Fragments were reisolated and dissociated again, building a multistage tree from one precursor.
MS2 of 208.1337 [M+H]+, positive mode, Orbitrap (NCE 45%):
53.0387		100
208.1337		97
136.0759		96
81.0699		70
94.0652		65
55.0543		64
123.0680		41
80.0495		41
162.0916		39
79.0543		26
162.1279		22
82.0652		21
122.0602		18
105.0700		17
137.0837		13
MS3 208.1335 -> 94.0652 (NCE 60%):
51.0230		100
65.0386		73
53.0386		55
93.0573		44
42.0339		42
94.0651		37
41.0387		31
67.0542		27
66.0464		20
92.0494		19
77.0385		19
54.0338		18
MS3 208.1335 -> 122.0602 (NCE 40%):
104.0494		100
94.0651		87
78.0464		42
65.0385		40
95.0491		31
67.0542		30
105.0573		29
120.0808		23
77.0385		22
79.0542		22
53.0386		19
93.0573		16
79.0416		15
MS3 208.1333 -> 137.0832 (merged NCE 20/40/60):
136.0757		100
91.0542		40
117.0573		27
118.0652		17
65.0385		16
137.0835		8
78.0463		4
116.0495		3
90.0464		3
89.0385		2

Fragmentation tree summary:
C12H18NO2+ -(C6H10O2)-> C6H8N+
C12H18NO2+ -(C5H10O)-> C7H8NO+
C12H18NO2+ -(C4H7O)-> C8H11NO+
Formula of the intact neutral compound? C12H17NO2
Molecular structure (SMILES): Cc1cc(C2CCCCC2)n(O)c(=O)c1
So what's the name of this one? Ciclopirox
